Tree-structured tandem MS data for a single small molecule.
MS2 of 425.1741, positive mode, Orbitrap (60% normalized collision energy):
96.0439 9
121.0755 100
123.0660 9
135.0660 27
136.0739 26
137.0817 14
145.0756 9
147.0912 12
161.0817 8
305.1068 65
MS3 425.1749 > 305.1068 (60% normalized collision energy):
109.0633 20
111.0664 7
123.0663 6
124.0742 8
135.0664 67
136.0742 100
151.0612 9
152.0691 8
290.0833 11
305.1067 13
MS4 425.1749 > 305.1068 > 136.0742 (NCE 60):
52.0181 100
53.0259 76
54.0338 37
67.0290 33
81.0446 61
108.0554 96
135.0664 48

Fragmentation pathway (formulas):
C21H25N6O2S+ -(C7H8N2)-> C14H17N4O2S+ -(C8H9O2S)-> C6H8N4+
Which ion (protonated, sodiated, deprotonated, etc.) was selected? [M+H]+. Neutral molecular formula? C21H24N6O2S. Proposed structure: c1(S(=O)(=O)c2cnc(N3CCN(c4ccccn4)CC3)nc2N)ccc(CC)cc1. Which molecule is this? 5-(4-ETHYLBENZENESULFONYL)-2-[4-(PYRIDIN-2-YL)PIPERAZIN-1-YL]PYRIMIDIN-4-AMINE.
